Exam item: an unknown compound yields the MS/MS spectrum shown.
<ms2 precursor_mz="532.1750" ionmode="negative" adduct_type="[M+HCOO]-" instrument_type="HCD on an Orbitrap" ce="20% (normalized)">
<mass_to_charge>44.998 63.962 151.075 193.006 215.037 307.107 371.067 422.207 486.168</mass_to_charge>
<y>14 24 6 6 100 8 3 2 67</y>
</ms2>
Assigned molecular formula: C24H29N3O6S
Which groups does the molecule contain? amide, methoxy, benzene ring, morpholine, imidazole
Predicted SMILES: c1(OC)cc(CS(=O)(=O)c2nc3ccccc3n2CC(=O)N2CC(C)OC(C)C2)cc(OC)c1
